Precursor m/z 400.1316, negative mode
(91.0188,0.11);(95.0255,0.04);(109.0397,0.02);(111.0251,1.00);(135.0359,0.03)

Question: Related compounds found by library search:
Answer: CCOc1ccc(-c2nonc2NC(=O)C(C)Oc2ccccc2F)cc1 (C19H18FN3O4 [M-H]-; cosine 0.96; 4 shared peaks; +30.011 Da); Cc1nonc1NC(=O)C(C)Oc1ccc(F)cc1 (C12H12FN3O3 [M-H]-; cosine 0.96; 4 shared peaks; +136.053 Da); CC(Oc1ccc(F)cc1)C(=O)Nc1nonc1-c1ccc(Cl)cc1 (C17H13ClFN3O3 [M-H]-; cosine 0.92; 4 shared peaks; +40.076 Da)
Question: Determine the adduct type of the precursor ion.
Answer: [M-H]-
Question: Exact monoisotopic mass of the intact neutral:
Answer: 401.1387
Question: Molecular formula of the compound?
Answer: C20H20FN3O5
Question: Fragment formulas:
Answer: 111.0251 C6H4FO-, 91.0188 C6H3O-
Question: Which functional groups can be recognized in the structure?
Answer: amide; methoxy; benzene ring; aryl fluoride
Question: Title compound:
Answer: N-[4-(3,4-dimethoxyphenyl)-1,2,5-oxadiazol-3-yl]-2-(4-fluorophenoxy)butanamide
Question: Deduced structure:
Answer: CCC(Oc1ccc(F)cc1)C(=O)Nc1nonc1-c1ccc(OC)c(OC)c1
Question: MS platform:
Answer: Bruker timsTOF Pro 2
Question: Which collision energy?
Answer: 60 eV
Question: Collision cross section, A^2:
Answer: 188.1
